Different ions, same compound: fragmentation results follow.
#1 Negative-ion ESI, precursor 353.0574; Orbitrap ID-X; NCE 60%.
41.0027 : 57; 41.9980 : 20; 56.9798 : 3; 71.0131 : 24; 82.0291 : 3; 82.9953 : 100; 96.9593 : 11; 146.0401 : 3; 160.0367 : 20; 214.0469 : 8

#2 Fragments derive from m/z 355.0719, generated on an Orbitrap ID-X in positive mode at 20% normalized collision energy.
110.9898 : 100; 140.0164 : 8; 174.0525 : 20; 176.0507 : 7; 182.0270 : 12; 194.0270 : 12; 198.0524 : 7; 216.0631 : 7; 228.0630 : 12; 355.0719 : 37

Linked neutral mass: 354.0647 from 353.0574 as [M-H]-; 354.0646 from 355.0719 as [M+H]+
formula: C16H13F3N2O2S
fragments: from the [M-H]- precursor, 41.9980 CNO-, 41.0027 C2HO-
smiles: O=C(Nc1ccccc1C(F)(F)F)C1CN(C(=O)c2cccs2)C1
